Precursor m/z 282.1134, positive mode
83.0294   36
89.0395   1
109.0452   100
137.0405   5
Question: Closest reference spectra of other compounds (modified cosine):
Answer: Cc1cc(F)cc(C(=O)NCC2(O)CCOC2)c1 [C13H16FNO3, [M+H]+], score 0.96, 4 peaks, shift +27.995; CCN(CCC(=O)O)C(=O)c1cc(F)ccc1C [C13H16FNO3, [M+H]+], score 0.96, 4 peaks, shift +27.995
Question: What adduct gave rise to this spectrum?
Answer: [M+H]+
Question: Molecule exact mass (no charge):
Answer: 281.1063
Question: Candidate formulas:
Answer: C12H18F3NOS (0.0 ppm), C14H16FNO4 (-0.8 ppm), C11H16N5O2P (+7.0 ppm), C14H19NO3S (-8.7 ppm), C12H13F2N5O (-9.6 ppm); 26 CHNOPSFCl formulas within 10 ppm
Question: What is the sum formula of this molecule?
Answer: C14H16FNO4
Question: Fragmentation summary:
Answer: 137.0405 C8H6FO+, 109.0452 C7H6F+
Question: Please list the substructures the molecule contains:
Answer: carboxylic acid; amide; methoxy; benzene ring; pyrrolidine; aryl fluoride
Question: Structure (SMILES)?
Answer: C1(OC)(C(=O)O)CCN(C(=O)c2cccc(F)c2C)C1
Question: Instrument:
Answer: Bruker timsTOF Pro 2
Question: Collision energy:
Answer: 60 eV
Question: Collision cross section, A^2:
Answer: 160.0
